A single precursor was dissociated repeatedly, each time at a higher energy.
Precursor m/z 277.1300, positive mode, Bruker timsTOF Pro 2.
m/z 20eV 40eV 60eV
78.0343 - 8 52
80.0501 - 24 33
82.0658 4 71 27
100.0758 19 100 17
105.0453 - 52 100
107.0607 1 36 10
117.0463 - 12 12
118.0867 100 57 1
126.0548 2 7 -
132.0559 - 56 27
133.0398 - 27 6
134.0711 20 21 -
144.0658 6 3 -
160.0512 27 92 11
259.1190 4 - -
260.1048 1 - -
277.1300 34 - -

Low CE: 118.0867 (C5H12NO2+) most intense. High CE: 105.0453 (C6H5N2+) most intense.
Question: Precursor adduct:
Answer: [M+H]+
Question: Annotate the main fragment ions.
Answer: 160.0512 C8H6N3O+, 134.0711 C7H8N3+, 132.0559 C7H6N3+, 118.0867 C5H12NO2+, 117.0463 C7H5N2+, 107.0607 C6H7N2+, 105.0453 C6H5N2+, 100.0758 C5H10NO+
Question: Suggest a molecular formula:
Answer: C13H16N4O3
Question: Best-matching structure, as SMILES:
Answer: O=C(Nc1cnn2ccccc12)N1CC(O)CC1CO
